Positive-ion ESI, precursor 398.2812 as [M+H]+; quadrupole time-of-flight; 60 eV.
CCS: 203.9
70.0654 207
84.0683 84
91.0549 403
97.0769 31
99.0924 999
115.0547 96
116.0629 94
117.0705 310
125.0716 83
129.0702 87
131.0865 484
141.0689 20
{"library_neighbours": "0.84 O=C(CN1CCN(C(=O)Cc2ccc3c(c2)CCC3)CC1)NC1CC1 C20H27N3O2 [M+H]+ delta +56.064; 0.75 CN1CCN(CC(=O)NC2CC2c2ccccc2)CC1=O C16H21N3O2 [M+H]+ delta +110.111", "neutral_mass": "397.2729", "candidate_formulas": "C24H35N3O2 (+2.5 ppm), C19H41FNO4P (-4.5 ppm), C22H34F3N3 (+8.7 ppm); 34 CHNOPSFCl formulas within 10 ppm", "formula": "C24H35N3O2", "diagnostic_ions": "91.0549 = benzyl/tropylium", "smiles": "CC1CCCC(NC(=O)CN2CCN(C(=O)CC3CC3c3ccccc3)CC2)C1"}
